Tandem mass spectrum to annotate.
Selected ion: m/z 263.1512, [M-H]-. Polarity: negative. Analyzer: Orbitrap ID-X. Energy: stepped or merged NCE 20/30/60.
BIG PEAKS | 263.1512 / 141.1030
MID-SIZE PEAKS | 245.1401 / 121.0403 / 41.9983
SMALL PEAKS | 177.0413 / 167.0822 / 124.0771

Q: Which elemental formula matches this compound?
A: C13H20N4O2
Q: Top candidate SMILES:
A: Cn1cc(CC(=O)NC2(C(N)=O)CCCCC2)cn1
